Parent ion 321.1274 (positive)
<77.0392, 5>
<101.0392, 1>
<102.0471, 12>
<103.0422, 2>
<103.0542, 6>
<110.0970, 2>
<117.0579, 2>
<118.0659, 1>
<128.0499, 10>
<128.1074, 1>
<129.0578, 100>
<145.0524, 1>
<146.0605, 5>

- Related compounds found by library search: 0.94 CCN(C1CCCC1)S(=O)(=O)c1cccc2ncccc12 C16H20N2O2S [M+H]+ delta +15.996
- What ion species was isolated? [M+H]+
- Exact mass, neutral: 320.1195
- Formula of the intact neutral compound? C16H20N2O3S
- Assign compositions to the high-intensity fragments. 129.0578 C9H7N+, 128.0499 C9H6N+, 77.0392 C6H5+
- List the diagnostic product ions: 77.0392 = phenyl
- Name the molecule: [1-(quinoline-5-sulfonyl)azepan-3-yl]methanol
- Any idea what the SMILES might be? O=S(=O)(c1cccc2ncccc12)N1CCCCC(CO)C1
- Instrument: Bruker timsTOF Pro 2
- Which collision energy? 60 eV
- CCS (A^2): 174.9
